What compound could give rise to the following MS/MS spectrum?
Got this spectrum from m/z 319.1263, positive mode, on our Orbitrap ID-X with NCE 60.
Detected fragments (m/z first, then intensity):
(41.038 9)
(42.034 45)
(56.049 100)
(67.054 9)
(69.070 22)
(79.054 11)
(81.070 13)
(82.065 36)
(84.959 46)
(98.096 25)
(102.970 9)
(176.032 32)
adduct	[M+H]+
neutral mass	318.1191
precursor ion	C14H18F3N2O3+
fragments	82.065 C5H8N+; 56.049 C3H6N+; 42.034 C2H4N+
formula	C14H17F3N2O3
rdbe	6
groups	alcohol, urea, benzene ring, piperidine, trifluoromethyl
smiles	CC1(O)CCN(C(=O)Nc2ccc(OC(F)(F)F)cc2)CC1
